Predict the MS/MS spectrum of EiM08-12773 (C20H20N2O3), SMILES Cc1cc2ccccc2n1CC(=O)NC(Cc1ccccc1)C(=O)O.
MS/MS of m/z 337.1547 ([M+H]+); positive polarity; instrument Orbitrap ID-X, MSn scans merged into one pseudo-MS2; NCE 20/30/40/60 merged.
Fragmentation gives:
peak_mz	Int. [%]
144.0805	100
337.1542	19
91.0541	17
115.0541	15
143.0729	15
250.0860	11
232.0755	9
77.0385	8
